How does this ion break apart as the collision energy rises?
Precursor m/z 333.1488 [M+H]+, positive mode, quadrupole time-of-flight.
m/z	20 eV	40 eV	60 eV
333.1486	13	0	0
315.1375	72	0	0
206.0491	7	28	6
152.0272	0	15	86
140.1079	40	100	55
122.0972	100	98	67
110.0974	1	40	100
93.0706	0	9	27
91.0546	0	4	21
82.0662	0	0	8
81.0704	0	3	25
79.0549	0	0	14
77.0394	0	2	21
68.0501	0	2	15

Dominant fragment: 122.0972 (C8H12N+) at low energy, 110.0974 (C7H12N+) at high energy.
{"fragments": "315.1375 C17H20ClN4+, 206.0491 C10H9ClN3+, 140.1079 C8H14NO+, 122.0972 C8H12N+, 110.0974 C7H12N+, 93.0706 C7H9+, 91.0546 C7H7+, 81.0704 C6H9+", "formula": "C17H21ClN4O", "smiles": "N1(Cc2nnc(-c3ccc(Cl)cc3)n2C)CCC(O)(C2CC2)C1"}
